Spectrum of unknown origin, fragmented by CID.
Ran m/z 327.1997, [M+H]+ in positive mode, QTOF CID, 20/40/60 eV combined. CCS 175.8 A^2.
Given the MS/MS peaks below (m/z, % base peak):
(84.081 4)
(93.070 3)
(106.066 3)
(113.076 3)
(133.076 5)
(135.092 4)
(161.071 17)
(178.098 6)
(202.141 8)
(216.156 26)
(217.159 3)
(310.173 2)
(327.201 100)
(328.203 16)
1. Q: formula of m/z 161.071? C9H9N2O+
2. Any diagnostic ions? 84.081 = tetrahydropyridinium (piperidine type)
3. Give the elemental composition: C16H24F2N4O
4. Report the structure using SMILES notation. NC(=O)c1cn[nH]c1C1CCCCN1CC1CCC(F)(F)CC1
